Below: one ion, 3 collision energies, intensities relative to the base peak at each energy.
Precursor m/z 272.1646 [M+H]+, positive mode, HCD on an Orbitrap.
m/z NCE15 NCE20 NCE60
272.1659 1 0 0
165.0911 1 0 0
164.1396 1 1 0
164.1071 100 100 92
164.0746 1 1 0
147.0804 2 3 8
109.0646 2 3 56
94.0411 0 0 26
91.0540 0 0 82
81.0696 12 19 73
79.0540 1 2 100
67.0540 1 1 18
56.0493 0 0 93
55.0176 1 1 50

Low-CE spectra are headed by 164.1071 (C10H14NO+); high-CE spectra are headed by 79.0540 (C6H7+).
1. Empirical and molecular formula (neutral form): C17H21NO2
2. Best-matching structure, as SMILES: COc1ccc(C2(NC(=O)C3CC3C3CC3)CC2)cc1
